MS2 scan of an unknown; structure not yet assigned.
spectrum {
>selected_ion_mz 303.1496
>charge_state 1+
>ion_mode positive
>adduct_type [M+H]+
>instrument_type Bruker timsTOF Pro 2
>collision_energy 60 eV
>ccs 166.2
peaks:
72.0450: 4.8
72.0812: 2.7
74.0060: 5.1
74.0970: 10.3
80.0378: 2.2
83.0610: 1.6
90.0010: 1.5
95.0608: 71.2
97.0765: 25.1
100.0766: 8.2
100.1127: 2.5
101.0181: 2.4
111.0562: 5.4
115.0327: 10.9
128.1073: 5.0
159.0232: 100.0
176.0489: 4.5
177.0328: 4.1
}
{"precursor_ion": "C12H23N4O3S+", "formula": "C12H22N4O3S", "groups": "amide; sulfonamide; imidazole", "smiles": "CCN(CC)C(=O)CCNS(=O)(=O)c1cn(C)c(C)n1", "name": "3-(1,2-dimethyl-1H-imidazole-4-sulfonamido)-N,N-diethylpropanamide"}
